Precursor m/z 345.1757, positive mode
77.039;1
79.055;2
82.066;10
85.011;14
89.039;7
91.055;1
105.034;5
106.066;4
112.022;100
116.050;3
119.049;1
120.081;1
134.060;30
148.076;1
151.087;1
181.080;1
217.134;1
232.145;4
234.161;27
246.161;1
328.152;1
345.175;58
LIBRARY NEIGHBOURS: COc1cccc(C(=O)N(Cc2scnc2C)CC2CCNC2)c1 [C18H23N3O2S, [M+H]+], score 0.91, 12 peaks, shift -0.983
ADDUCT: [M+H]+
FORMULA: C18H24N4OS
FRAGMENTS: 234.161 C13H20N3O+, 232.145 C13H18N3O+, 134.060 C8H8NO+, 112.022 C5H6NS+, 106.066 C7H8N+, 105.034 C7H5O+, 89.039 C7H5+, 82.066 C5H8N+
DIAGNOSTIC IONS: 105.034 = benzoyl
RDBE: 9
GROUPS: amide; primary amine; secondary amine; benzene ring; pyrrolidine; thiazole
SMILES: C1CC(CN(Cc2scnc2C)C(=O)c2ccc(CN)cc2)CN1
INSTRUMENT: Bruker timsTOF Pro 2
COLLISION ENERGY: stepped 20/40/60 eV
CCS: 186.3
